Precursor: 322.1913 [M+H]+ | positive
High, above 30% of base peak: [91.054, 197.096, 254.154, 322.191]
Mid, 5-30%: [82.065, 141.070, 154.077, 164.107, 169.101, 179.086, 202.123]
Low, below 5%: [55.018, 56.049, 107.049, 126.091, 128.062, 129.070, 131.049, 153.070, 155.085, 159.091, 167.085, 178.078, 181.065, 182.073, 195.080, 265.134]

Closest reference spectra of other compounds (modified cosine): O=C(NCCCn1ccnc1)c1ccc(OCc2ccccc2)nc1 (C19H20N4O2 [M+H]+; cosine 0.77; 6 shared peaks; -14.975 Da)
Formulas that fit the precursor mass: C12H24F5N3O (+0.2 ppm), C20H23N3O (-0.3 ppm), C12H25ClFN7 (-1.2 ppm), C17H24FN3O2 (-3.8 ppm); 8 CHNOPSFCl formulas within 5 ppm
Which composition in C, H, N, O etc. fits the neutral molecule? C20H23N3O
Annotated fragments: 254.154 C17H20NO+; 197.096 C14H13O+; 179.086 C14H11+; 169.101 C13H13+; 91.054 C7H7+
Class-specific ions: 91.054 = benzyl/tropylium
Canonical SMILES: c1ccc(COc2cccc(CNCCCn3ccnc3)c2)cc1
Identity: N-[3-(benzyloxy)benzyl]-N-[3-(1H-imidazol-1-yl)propyl]amine
Instrument: Orbitrap ID-X
Collision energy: NCE 20/30/60 merged
